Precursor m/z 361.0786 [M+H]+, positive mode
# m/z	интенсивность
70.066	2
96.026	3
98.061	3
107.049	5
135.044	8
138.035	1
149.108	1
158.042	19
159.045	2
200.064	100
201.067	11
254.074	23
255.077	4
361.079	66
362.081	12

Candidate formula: C13H14F2N4O4S
What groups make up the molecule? sulfonamide, pyridine
Give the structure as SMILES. C1(c2nc(-c3ccc(OCC(F)F)cn3)no2)CCN(C)S1(=O)=O
Which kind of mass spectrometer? Bruker timsTOF Pro 2
Energy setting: stepped 20/40/60 eV
CCS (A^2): 183.5
